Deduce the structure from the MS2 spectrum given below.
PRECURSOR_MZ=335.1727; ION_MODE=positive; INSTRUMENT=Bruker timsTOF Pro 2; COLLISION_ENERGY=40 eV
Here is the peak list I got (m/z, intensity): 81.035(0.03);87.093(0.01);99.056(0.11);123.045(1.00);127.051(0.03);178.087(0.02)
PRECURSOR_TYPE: [M+H]+. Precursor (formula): C16H23N4O4+. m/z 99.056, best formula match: C4H7N2O+. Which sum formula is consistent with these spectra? C16H22N4O4. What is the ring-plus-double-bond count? 8. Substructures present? amide; urea; piperazine; furan. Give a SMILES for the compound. Cc1cc(C(=O)N2CCN(C(=O)C3(NC(N)=O)CC3)CC2)c(C)o1. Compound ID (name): {1-[4-(2,5-dimethylfuran-3-carbonyl)piperazine-1-carbonyl]cyclopropyl}urea.
